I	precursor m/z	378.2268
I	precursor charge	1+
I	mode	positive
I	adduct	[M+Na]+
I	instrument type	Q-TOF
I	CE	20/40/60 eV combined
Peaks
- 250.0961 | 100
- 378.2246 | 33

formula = C20H29N5O
fragments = 250.0961 C13H13N3NaO+
smiles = Cc1cn(C(C)c2ccccc2)nc1NC(=O)NCC1CCN(C)CC1
